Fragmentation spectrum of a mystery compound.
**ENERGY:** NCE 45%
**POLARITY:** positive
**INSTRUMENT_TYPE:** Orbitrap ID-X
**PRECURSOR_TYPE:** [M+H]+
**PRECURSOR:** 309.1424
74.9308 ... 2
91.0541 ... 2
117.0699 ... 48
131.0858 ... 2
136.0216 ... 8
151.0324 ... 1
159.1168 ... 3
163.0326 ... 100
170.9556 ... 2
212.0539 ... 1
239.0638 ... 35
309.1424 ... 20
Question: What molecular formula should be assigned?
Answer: C19H20N2S
Question: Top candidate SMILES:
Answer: CC(C)C1CN2C(=NC1c1ccccc1)Sc1ccccc12
